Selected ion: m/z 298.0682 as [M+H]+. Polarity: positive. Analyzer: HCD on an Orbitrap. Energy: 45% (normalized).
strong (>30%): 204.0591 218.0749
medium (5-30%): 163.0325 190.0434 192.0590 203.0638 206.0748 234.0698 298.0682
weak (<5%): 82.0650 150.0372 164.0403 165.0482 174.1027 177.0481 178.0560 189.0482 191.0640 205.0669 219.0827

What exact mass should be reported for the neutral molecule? 297.0606. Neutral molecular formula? C12H15N3O2S2. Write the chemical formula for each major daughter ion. 218.0749 C11H12N3S+, 204.0591 C10H10N3S+, 192.0590 C9H10N3S+. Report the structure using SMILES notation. Cc1nc(N2CC(S(C)(=O)=O)C2)c2c(C)csc2n1.
